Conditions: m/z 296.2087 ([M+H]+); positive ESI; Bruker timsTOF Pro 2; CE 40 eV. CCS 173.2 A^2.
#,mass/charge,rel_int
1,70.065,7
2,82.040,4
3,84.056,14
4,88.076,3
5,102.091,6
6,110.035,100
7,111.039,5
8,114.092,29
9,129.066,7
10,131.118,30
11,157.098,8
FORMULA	C14H25N5O2
SMILES	CC(C)(C)n1nccc1NC(=O)NCC1CNCCCO1
NAME	3-(1-tert-butyl-1H-pyrazol-5-yl)-1-[(1,4-oxazepan-2-yl)methyl]urea
